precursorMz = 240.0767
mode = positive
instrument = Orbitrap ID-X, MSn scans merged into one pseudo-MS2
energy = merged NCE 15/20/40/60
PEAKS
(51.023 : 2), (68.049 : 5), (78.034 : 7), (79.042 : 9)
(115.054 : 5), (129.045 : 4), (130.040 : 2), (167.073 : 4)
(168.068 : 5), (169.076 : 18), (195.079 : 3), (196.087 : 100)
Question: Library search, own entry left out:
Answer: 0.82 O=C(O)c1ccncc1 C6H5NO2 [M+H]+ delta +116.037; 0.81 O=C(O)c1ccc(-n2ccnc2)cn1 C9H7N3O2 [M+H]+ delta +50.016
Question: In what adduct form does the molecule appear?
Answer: [M+H]+
Question: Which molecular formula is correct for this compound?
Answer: C13H9N3O2
Question: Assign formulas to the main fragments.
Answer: 196.087 C12H10N3+, 79.042 C5H5N+, 78.034 C5H4N+
Question: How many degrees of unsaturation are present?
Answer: 11
Question: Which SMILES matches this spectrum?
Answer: O=C(O)c1ncccc1-n1ncc2ccccc21
